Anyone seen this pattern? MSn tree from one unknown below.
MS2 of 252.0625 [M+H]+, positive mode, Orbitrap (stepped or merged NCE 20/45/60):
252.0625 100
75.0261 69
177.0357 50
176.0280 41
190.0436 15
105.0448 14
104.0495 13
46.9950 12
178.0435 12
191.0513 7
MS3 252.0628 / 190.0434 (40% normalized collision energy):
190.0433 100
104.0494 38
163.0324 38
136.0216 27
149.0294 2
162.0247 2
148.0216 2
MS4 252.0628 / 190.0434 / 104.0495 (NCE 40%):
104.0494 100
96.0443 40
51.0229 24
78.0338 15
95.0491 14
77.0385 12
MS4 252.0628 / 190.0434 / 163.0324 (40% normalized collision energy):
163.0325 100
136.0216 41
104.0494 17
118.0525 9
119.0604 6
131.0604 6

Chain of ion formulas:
C11H14N3S2+, minus C2H6S gives C9H8N3S+, minus CHN gives C8H7N2S+
Formula	C11H13N3S2
Smiles	CSCCNc1nc(-c2cccnc2)cs1
